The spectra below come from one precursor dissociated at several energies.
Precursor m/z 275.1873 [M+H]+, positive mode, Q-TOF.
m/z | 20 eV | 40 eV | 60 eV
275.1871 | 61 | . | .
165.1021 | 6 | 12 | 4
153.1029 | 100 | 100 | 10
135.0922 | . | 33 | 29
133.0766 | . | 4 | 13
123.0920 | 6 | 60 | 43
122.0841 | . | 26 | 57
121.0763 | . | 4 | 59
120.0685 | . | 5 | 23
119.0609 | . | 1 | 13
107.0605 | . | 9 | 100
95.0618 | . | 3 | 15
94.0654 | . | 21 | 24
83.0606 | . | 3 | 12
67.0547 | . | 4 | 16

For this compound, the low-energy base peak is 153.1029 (C8H13N2O+) and the high-energy base peak is 107.0605 (C6H7N2+).
- Top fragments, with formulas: 165.1021 C9H13N2O+, 153.1029 C8H13N2O+, 135.0922 C8H11N2+, 133.0766 C8H9N2+, 123.0920 C7H11N2+, 122.0841 C7H10N2+, 121.0763 C7H9N2+, 120.0685 C7H8N2+
- Empirical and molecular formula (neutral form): C15H22N4O
- Assigned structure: Cn1ccnc1C1OCCC1CNCC1(C#N)CCC1
